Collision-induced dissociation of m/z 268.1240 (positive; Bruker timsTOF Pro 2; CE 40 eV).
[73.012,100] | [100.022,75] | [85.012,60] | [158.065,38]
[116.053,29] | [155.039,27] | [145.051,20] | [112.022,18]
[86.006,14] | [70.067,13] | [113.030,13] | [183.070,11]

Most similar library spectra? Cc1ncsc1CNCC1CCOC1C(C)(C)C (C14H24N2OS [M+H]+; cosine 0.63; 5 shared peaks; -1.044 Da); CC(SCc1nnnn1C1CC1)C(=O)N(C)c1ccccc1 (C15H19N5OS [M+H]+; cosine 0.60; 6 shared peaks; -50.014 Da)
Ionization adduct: [M+H]+
If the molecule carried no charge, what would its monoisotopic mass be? 267.1154
What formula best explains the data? C11H17N5OS
Main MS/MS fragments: 100.022 C4H6NS+, 85.012 C4H5S+, 73.012 C3H5S+
SMILES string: CC(SCc1nnnn1C1CC1)C(=O)NC1CC1
